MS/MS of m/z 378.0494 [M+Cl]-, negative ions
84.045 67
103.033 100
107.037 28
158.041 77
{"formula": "C14H15F2N3O3S", "fragments": "103.033 C3H7N2S-; 84.045 C4H6NO-", "smiles": "C1(CC(=O)Nc2ccc(OC(F)F)cc2)SC(=NC)N(C)C1=O", "instrument": "Orbitrap ID-X", "collision_energy": "NCE 60"}
